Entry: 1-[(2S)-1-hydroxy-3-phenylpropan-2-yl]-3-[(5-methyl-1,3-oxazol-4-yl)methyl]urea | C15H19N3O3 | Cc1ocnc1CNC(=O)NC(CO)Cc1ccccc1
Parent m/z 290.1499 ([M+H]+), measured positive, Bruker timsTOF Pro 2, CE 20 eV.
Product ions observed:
91.055   4 [C7H7+] / 96.045   100 [C5H6NO+] / 113.071   70 [C5H9N2O+] / 117.071   8 [C9H9+] / 152.108   20 [C9H14NO+] / 272.139   2 [C15H18N3O2+]
CCS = 165.3
